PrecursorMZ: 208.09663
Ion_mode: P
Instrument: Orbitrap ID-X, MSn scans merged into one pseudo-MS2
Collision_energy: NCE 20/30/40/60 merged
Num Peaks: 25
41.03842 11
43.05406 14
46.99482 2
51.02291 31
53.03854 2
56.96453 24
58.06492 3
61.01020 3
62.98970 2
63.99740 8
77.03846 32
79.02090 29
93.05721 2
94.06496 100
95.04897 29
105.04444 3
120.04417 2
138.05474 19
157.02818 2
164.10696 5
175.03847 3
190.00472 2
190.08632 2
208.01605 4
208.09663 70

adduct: [M+H]+
neutral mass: 207.0895
precursor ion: C11H14NO3+
fragments: 94.06496 C6H8N+; 77.03846 C6H5+; 51.02291 C4H3+
diagnostic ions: 77.03846 = phenyl
formula: C11H13NO3
rdbe: 6
groups: carboxylic acid, amide, benzene ring
smiles: CC(C)C(=O)Nc1ccc(C(=O)O)cc1
name: 4-(isobutyrylamino)benzoic acid
